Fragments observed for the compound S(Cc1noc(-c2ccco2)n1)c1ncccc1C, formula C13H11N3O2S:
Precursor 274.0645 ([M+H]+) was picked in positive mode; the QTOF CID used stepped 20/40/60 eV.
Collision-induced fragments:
65.0393 52
80.0499 62 C5H6N+
81.0576 45
92.0499 983 C6H6N+
94.0293 601
95.0132 384
119.0609 131
124.0221 86 C6H6NS+
124.0397 72
125.0298 218 C6H7NS+
126.0376 999 C6H8NS+
136.0218 75 C7H6NS+
138.0375 58 C7H8NS+
149.0350 93 C7H5N2O2+
150.0427 250 C7H6N2O2+
151.0348 83
153.0485 64
163.0327 565
181.0435 102
274.0648 262 C13H12N3O2S+
CCS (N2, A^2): 156.6
